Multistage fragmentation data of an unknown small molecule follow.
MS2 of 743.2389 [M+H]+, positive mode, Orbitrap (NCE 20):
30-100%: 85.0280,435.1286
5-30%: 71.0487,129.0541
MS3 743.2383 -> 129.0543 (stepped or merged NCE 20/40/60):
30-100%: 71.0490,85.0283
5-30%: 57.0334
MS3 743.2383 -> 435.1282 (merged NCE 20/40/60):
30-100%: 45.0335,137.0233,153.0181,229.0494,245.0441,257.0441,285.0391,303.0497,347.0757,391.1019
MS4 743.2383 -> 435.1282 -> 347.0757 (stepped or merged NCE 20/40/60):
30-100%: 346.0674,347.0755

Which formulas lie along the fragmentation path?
C33H43O19+ -(C27H34O16)-> C6H9O3+
C33H43O19+ -(C12H20O9)-> C21H23O10+ -(C4H8O2)-> C17H15O8+
Q: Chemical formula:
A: C33H42O19
Q: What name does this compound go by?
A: Troxerutin
Q: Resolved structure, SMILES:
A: CC1OC(OCC2OC(Oc3c(-c4ccc(OCCO)c(OCCO)c4)oc4cc(OCCO)cc(O)c4c3=O)C(O)C(O)C2O)C(O)C(O)C1O
